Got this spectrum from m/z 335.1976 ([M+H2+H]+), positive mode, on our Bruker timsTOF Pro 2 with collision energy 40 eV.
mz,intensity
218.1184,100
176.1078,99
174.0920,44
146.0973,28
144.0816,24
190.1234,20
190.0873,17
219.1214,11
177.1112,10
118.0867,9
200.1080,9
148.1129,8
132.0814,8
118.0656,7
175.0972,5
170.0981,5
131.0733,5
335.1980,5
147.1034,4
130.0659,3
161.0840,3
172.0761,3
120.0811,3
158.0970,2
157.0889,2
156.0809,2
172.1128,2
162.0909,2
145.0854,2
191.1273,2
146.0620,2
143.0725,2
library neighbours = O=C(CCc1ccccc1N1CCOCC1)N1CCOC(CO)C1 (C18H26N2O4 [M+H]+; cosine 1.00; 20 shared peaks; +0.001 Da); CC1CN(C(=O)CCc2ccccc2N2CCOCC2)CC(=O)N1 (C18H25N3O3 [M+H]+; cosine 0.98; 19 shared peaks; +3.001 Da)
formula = C16H21FN6O
fragments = 218.1184 C11H14N4O+; 170.0981 C9H13FNO+; 146.0973 C7H13FNO+; 144.0816 C7H11FNO+; 132.0814 C6H11FNO+
rdbe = 9
groups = amide, tertiary amine, pyrrolidine, pyrazole, pyrimidine
smiles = c1ncc(CN2CC(F)CC2CN(C)C(=O)Cc2ccn[nH]2)cn1
